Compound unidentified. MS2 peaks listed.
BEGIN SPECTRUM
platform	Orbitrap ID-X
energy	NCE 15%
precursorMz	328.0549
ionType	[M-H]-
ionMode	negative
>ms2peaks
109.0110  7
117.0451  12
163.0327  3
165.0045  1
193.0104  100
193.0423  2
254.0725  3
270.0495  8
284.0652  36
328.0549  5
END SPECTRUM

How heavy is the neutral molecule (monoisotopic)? 329.0634. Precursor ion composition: C16H11FN3O2S-. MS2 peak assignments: 284.0652 C15H11FN3S-, 270.0495 C14H9FN3S-. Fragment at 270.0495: C14H9FN3S-. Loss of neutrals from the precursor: CO2 (carbon dioxide) to 284.0652. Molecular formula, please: C16H12FN3O2S. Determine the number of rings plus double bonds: 12. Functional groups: carboxylic acid; thioether; benzene ring; aryl fluoride. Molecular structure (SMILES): O=C(O)CSc1nnc(-c2ccc(F)cc2)n1-c1ccccc1.
